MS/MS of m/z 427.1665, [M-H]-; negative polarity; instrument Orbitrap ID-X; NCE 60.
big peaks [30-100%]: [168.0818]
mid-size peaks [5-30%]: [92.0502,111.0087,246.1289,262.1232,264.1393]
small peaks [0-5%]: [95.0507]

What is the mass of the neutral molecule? 428.1736
Formula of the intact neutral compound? C26H24N2O4
Looking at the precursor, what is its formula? C26H23N2O4-
Identify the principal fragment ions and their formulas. 264.1393 C18H18NO-; 168.0818 C12H10N-; 92.0502 C6H6N-
Class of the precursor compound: Organooxygen compounds / Carbonyl compounds
Which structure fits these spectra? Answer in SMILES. O=C(Nc1ccccc1)Nc1ccc(-c2ccc(C(=O)C3CCCC3C(=O)O)cc2)cc1
